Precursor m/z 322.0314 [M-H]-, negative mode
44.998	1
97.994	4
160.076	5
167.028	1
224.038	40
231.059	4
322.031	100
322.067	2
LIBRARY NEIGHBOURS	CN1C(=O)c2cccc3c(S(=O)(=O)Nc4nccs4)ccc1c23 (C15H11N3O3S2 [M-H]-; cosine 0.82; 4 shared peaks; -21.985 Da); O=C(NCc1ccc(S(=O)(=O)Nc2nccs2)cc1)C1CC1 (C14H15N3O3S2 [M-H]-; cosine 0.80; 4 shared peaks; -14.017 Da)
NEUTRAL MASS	323.0398
CANDIDATE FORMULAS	C10H9ClF3N5O2 (-3.1 ppm), C13H13N3O3S2 (-3.6 ppm), C10H15Cl2N5OS (+3.8 ppm); 41 CHNOPSFCl formulas within 5 ppm
FORMULA	C13H13N3O3S2
FRAGMENTS	224.038 C10H10NO3S-, 160.076 C10H10NO-, 97.994 C3H2N2S-
SMILES	O=C(Nc1ccc(S(=O)(=O)Nc2nccs2)cc1)C1CC1
INSTRUMENT	Orbitrap ID-X
COLLISION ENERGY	NCE 20
